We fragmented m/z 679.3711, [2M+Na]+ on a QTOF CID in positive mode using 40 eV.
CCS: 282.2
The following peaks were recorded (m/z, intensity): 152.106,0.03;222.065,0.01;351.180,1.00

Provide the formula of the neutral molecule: C18H24N4O2
List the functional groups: urea, benzene ring, pyrrolidine, pyrazole
Structure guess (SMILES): CC(C)OC1CCN(C(=O)Nc2nn(C)cc2-c2ccccc2)C1
